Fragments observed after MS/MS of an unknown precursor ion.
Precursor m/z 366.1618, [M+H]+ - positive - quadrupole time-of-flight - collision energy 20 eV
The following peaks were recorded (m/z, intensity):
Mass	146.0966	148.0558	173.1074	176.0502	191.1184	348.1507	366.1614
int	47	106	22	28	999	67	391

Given [M+H]+, one obtains M = 366.1618 - 1.0073 = 365.1545 Da.
Formula: C21H20FN3O2, +1.6 ppm, RDBE 13 (one of 73 candidates at 10 ppm).
Explaining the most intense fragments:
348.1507 C21H19FN3O+, loss of water (H2O)
191.1184 C11H15N2O+, loss of C10H6FNO
148.0558 C9H7FN+, loss of C12H14N2O2
146.0966 C10H12N+, loss of C11H9FN2O2
Compound: 2-(5-fluoro-1H-indol-3-yl)-N-(2-oxo-1-phenylpiperidin-3-yl)acetamide. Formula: C21H20FN3O2. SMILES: O=C(Cc1c[nH]c2ccc(F)cc12)NC1CCCN(c2ccccc2)C1=O.
